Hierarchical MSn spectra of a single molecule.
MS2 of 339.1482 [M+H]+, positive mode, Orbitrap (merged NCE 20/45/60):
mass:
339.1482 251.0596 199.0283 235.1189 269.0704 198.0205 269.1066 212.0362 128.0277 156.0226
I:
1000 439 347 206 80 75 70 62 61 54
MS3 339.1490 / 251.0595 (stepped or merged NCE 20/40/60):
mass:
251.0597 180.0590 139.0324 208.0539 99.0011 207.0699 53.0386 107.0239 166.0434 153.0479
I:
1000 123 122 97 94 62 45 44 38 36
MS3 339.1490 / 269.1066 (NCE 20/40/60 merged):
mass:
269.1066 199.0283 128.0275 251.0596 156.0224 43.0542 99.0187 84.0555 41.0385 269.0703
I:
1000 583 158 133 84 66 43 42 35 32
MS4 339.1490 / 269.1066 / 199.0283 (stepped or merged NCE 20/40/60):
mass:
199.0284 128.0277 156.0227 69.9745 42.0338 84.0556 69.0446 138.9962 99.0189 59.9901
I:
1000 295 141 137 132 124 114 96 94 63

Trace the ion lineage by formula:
C15H23N4O3S+, minus C5H12O gives C10H11N4O2S+
C15H23N4O3S+, minus C4H6O gives C11H17N4O2S+, minus C5H10 gives C6H7N4O2S+
Formula	C15H22N4O3S
Smiles	CC(=O)C(C)Sc1nc2c(c(=O)[nH]c(=O)n2C)n1CCC(C)C
